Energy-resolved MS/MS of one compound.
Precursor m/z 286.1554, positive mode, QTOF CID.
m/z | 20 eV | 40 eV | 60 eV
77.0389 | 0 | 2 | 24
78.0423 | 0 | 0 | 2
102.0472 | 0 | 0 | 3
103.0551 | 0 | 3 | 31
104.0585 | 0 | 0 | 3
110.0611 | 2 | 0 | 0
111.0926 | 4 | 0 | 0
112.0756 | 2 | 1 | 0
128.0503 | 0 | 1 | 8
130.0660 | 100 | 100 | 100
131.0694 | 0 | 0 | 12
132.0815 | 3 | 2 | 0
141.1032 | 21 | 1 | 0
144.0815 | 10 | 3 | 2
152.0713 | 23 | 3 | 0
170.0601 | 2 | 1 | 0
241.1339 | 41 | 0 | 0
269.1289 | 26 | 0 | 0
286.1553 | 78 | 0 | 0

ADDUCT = [M+H]+
FORMULA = C16H19N3O2
SMILES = NC(=O)C1CCCN(C(=O)Cn2ccc3ccccc32)C1
